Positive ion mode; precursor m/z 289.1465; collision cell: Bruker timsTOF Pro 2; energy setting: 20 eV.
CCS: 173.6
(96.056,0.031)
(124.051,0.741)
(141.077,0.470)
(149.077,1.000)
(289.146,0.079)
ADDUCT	[M+H]+
FORMULA	C15H17FN4O
FRAGMENTS	149.077 C10H10F+; 141.077 C5H9N4O+; 124.051 C5H6N3O+
GROUPS	amide, benzene ring, aryl fluoride
SMILES	O=C(CCc1nnc[nH]1)NC1CCCc2ccc(F)cc21
